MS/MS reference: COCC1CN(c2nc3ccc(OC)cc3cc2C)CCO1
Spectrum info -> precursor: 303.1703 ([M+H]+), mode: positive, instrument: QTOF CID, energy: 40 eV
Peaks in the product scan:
116.050; 11
172.076; 29
172.100; 42
200.096; 36
213.104; 16
215.118; 100
227.119; 14
271.145; 6
303.171; 8
CCS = 167.9
